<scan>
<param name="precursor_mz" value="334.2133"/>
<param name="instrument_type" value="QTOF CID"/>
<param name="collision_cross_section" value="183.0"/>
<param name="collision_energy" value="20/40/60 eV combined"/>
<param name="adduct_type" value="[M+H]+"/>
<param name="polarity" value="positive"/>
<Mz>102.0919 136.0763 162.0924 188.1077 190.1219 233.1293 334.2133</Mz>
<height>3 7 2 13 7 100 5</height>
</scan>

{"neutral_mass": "333.2052", "precursor_ion": "C18H28N3O3+", "fragments": "233.1293 C13H17N2O2+, 190.1219 C12H16NO+, 188.1077 C12H14NO+, 136.0763 C8H10NO+, 102.0919 C5H12NO+", "formula": "C18H27N3O3", "rdbe": "7", "groups": "methoxy; aniline nitrogen; urea; benzene ring; morpholine; pyrrolidine", "smiles": "C1CN(c2cccc(OC)c2)CC1CNC(=O)N1CCOC(C)C1"}
